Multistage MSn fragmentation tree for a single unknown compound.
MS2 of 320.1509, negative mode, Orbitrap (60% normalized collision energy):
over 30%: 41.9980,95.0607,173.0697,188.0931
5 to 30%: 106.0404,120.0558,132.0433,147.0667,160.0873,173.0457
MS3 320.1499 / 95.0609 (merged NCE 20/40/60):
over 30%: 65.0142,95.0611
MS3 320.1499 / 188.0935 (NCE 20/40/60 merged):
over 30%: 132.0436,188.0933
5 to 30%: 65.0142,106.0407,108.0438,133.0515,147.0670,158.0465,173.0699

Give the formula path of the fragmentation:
C18H18N5O-, minus C13H11N3O gives C5H7N2-
C18H18N5O-, minus C9H8O gives C9H10N5-
Adduct	[M-H]-
Formula	C18H19N5O
Smiles	Cc1ccc(C)c(C(=O)Nc2cnc(-n3nc(C)cc3C)nc2)c1
